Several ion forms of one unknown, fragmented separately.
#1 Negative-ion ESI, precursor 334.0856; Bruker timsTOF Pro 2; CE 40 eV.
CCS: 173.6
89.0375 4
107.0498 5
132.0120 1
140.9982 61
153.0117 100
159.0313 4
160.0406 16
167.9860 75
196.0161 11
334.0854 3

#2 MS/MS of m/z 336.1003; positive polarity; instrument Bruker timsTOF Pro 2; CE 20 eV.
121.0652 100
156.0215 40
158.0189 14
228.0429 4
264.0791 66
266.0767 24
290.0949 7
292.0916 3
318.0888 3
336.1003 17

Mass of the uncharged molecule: 335.0929 from 334.0856 as [M-H]-, 335.0930 from 336.1003 as [M+H]+.
Top-ranked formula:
C17H18ClNO4
Assign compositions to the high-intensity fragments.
from the [M-H]- precursor, 196.0161 C9H7ClNO2-, 167.9860 C7H3ClNO2-, 160.0406 C9H6NO2-, 159.0313 C9H5NO2-, 107.0498 C7H7O-
Which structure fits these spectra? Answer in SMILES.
c1c(NC(=O)C(C)OCc2cccc(OC)c2)ccc(O)c1Cl
